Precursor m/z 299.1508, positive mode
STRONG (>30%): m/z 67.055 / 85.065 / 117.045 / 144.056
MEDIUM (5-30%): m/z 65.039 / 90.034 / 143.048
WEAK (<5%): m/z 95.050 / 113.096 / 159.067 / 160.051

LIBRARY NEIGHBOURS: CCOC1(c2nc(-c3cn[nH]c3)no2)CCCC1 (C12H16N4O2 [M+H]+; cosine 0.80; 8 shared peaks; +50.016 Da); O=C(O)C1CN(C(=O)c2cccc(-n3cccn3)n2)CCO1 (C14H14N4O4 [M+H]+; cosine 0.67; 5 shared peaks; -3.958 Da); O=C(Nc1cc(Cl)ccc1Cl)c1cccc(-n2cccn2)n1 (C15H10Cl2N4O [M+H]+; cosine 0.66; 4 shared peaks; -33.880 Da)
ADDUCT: [M+H]+
CANDIDATE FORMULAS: C13H27FO2S2 (-0.4 ppm), C16H18N4O2 (+1.8 ppm), C11H19ClN8 (+4.7 ppm), C13H24F2O3S (+7.0 ppm); 28 CHNOPSFCl formulas within 10 ppm
FORMULA: C16H18N4O2
RDBE: 10
SMILES: CCOC1(c2nc(-c3nccc4[nH]ccc34)no2)CCCC1
INSTRUMENT: Bruker timsTOF Pro 2
COLLISION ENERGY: 60 eV
